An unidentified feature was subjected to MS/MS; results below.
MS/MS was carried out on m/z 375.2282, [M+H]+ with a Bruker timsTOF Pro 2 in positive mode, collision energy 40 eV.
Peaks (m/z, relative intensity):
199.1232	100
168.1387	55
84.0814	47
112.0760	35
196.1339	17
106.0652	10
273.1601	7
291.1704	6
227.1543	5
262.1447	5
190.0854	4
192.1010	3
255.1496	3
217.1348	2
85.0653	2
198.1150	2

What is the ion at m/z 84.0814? C5H10N+. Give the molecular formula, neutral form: C21H30N2O4. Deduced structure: c1(CC(C)C(=O)O)ccc(NC(=O)C2CCCN(C(=O)C(C)(C)C)C2)cc1. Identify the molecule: 3-{4-[1-(2,2-dimethylpropanoyl)piperidine-3-amido]phenyl}-2-methylpropanoic acid.
